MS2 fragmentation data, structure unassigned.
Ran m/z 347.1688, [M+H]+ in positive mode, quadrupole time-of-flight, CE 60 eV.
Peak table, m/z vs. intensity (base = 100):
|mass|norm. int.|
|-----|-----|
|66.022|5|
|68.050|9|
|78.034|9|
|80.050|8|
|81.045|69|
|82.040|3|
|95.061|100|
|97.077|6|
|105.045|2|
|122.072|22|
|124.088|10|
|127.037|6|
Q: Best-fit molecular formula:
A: C18H20F2N4O
Q: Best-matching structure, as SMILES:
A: CNc1nc(C)cc(C(=O)N2CCC(c3ccc(F)c(F)c3)CC2)n1
Q: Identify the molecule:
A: 4-[4-(3,4-difluorophenyl)piperidine-1-carbonyl]-N,6-dimethylpyrimidin-2-amine
